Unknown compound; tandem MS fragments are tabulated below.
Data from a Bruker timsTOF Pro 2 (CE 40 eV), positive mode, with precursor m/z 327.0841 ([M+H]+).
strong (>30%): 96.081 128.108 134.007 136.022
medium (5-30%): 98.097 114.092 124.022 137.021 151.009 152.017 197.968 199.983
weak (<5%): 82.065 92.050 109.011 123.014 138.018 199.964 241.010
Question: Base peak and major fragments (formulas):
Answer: 197.968 C7H4NO2S2+, 136.022 C7H6NS+, 134.007 C7H4NS+, 128.108 C7H14NO+, 124.022 C6H6NS+, 114.092 C6H12NO+, 98.097 C6H12N+, 96.081 C6H10N+
Question: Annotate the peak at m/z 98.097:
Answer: C6H12N+
Question: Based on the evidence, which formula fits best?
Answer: C14H18N2O3S2
Question: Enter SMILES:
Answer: COCC1CCCN(S(=O)(=O)c2cnc3ccsc3c2)C1
